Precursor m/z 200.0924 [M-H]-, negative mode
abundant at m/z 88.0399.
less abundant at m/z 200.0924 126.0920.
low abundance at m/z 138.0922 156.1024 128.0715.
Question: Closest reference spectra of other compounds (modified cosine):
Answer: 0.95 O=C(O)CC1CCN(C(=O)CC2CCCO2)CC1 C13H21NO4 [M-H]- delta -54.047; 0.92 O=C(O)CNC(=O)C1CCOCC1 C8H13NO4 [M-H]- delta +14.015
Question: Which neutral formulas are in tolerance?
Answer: C9H15NO4 (-2.1 ppm), C10H16FNS (+4.6 ppm)
Question: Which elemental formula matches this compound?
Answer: C9H15NO4
Question: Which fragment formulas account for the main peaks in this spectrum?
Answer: 126.0920 C7H12NO-, 88.0399 C3H6NO2-
Question: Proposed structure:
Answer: C1CC(C(=O)NC(C)C(=O)O)CCO1
Question: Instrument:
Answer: Orbitrap ID-X
Question: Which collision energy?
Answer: NCE 30
